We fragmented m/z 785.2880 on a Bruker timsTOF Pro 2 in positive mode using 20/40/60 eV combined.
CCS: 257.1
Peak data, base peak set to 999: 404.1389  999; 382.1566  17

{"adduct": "[2M+Na]+", "formula": "C21H20FN3O3"}
